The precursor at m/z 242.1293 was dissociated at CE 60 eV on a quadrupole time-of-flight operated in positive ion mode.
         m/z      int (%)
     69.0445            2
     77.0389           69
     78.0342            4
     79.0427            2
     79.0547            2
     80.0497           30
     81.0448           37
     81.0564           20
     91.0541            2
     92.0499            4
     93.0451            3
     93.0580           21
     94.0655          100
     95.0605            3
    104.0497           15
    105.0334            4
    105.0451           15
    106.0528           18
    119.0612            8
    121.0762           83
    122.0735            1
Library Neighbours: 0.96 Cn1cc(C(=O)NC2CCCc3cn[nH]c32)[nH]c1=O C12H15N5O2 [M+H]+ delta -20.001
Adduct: [M+H]+
Formula: C14H15N3O
Precursor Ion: C14H16N3O+
Fragments: 121.0762 C7H9N2+; 94.0655 C6H8N+; 81.0448 C4H5N2+; 80.0497 C5H6N+; 77.0389 C6H5+
Diagnostic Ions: 105.0334 = benzoyl; 77.0389 = phenyl
Groups: amide; benzene ring; pyrazole
Smiles: O=C(NC1CCCc2cn[nH]c21)c1ccccc1
Name: N-(4,5,6,7-tetrahydro-1H-indazol-7-yl)benzamide
